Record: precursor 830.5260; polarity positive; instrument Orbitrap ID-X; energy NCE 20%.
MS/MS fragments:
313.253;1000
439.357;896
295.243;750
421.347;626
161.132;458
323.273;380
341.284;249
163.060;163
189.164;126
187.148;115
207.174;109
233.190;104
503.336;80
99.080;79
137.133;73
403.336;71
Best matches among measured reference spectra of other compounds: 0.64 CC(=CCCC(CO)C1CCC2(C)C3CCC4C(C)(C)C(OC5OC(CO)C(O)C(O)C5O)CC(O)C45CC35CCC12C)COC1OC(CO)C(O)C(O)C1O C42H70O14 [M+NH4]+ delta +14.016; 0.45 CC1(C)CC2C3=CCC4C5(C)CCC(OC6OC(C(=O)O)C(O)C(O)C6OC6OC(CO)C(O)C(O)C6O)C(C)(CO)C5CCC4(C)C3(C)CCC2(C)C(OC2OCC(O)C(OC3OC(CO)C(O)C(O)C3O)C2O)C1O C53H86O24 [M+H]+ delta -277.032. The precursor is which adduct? [M+NH4]+. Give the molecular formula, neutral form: C43H72O14. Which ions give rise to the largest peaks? 439.357 C30H47O2+; 313.253 C22H33O+; 295.243 C22H31+. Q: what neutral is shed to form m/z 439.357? C13H29NO12. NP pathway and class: Terpenoids / Triterpenoids. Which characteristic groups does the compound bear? alcohol, methoxy, glycoside, steroid-type tetracycle. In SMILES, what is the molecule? C1CC2(C)C(C(C)C(O)C(C=C(C)C)OC3OC(CO)C(O)C(O)C3O)CCC2(C)C2C(OC)C=C3C(CCC(OC4OC(CO)C(O)C(O)C4O)C3(C)C)C12C. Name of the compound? Karaviloside V. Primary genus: Momordica.
